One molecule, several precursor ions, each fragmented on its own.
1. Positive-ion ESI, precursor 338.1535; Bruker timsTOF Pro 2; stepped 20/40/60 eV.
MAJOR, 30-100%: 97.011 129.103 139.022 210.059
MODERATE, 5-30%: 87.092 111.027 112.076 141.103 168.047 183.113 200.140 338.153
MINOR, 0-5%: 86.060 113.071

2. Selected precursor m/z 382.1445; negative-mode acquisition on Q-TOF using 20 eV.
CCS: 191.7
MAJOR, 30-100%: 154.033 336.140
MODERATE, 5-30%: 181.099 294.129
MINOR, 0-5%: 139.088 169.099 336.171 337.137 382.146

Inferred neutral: 337.1462 from 338.1535 as [M+H]+; 337.1463 from 382.1445 as [M+HCOO]-
Question: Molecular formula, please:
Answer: C16H23N3O3S
Question: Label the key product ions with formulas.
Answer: from the [M+HCOO]- precursor, 336.140 C16H22N3O3S-; 294.129 C14H20N3O2S-; 181.099 C9H13N2O2-; 154.033 C7H8NOS-; 139.088 C7H11N2O-
Question: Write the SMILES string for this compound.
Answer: CC(=O)N1CCN(C(=O)CCNC(=O)CCc2ccsc2)CC1
